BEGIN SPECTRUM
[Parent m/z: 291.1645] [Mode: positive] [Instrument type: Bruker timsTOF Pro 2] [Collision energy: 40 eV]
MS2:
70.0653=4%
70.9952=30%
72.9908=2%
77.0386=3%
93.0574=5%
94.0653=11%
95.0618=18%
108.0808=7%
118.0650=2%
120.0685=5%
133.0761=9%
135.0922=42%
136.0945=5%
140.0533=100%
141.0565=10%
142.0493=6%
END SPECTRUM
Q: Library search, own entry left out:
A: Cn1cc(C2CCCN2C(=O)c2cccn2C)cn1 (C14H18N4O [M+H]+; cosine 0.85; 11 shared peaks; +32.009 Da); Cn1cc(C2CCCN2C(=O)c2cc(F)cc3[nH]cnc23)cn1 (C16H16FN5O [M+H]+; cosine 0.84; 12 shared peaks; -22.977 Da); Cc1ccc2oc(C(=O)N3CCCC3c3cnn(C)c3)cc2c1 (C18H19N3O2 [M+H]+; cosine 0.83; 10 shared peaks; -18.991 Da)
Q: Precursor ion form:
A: [M+H]+
Q: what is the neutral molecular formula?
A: C15H22N4S
Q: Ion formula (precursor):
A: C15H23N4S+
Q: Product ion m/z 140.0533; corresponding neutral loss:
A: C8H13N3
Q: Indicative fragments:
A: 70.0653 = pyrrolinium (proline/pyrrolidine immonium)
Q: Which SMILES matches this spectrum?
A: CC(C)c1nc(CN2CCCC2c2cnn(C)c2)cs1
